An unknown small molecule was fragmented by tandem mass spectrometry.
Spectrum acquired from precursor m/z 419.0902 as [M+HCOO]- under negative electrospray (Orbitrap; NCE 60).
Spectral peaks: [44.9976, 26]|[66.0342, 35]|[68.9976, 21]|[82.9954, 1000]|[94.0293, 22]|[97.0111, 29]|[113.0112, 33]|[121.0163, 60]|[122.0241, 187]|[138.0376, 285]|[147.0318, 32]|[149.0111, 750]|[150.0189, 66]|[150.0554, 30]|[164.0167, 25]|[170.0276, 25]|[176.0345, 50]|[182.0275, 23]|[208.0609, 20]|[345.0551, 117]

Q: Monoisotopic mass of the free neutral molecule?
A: 374.0936
Q: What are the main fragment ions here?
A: 345.0551 C16H13N2O5S-, 149.0111 C7H3NO3-, 138.0376 C7H8NS-, 122.0241 C6H4NO2-, 82.9954 C4H3S-
Q: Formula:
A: C18H18N2O5S
Q: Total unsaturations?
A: 11
Q: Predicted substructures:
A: amide; lactam; benzene ring; morpholine; thiophene
Q: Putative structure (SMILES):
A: O=C(Nc1ccc2c(c1)OCCO2)C1COCC(=O)N1Cc1cccs1
